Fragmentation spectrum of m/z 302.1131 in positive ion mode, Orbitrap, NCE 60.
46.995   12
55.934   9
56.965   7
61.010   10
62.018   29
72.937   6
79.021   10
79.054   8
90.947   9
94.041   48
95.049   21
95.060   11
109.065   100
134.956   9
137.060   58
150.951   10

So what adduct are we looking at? [M+H]+
Formula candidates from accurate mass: C10H16ClN7O2 (+1.4 ppm), C15H15N3O4 (-1.4 ppm), C10H24ClN3OS2 (+3.0 ppm), C9H24N3O2PS2 (+3.5 ppm); 17 CHNOPSFCl formulas within 5 ppm
Best-fit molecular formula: C15H15N3O4
Total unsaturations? 10
